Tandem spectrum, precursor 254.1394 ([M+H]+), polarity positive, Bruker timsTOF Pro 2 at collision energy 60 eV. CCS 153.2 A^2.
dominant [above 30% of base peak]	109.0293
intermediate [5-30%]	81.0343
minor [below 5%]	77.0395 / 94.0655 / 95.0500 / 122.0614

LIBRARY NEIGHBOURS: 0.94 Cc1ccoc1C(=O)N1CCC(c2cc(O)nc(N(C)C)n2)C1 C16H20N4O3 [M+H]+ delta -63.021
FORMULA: C13H19NO4
SMILES: COCC1CC(OC)CN1C(=O)c1occc1C
